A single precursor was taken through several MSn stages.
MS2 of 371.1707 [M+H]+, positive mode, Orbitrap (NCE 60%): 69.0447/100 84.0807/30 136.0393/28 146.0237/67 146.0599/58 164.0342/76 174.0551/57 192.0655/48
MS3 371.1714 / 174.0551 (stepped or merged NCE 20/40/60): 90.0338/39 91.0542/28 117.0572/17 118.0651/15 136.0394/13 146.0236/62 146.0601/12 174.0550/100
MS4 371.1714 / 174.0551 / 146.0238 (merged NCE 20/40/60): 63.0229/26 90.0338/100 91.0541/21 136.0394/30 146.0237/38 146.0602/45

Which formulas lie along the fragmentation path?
C19H23N4O4+, minus C9H15N3O2 gives C10H8NO2+, minus C2H4 gives C8H4NO2+
Formula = C19H22N4O4
Smiles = c1(NC(=O)CCn2ccnc2)cccc(C(=O)N2CCCCC2C(=O)O)c1
